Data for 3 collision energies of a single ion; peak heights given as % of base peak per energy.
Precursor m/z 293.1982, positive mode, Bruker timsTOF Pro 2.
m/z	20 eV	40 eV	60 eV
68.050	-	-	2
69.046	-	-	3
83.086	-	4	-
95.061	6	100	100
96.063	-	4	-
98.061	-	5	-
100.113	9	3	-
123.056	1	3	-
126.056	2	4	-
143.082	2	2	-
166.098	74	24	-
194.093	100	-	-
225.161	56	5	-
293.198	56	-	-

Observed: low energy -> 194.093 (C9H12N3O2+) base peak; high energy -> 95.061 (C5H7N2+) base peak.
Question: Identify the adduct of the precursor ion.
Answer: [M+H]+
Question: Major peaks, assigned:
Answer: 225.161 C12H21N2O2+; 194.093 C9H12N3O2+; 166.098 C8H12N3O+; 95.061 C5H7N2+
Question: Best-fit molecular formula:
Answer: C15H24N4O2
Question: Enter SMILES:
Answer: CC(C(=O)N(C)CC(=O)N1CCCC1(C)C)n1cccn1
Question: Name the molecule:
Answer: N-[2-(2,2-dimethylpyrrolidin-1-yl)-2-oxoethyl]-N-methyl-2-(1H-pyrazol-1-yl)propanamide
